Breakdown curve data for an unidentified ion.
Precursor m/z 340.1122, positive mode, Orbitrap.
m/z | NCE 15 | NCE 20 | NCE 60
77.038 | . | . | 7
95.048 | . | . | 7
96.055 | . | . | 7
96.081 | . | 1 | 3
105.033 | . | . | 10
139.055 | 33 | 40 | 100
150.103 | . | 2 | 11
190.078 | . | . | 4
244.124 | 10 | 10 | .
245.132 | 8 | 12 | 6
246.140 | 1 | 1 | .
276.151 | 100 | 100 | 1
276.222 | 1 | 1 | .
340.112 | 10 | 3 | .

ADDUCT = [M+H]+
FRAGMENTS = 139.055 C8H8FO+
FORMULA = C15H18FN3O3S
SMILES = COc1ccc(CS(=O)(=O)c2nnc3n2CCCCC3)cc1F
NAME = 3-[(3-fluoro-4-methoxyphenyl)methanesulfonyl]-5H,6H,7H,8H,9H-[1,2,4]triazolo[4,3-a]azepine
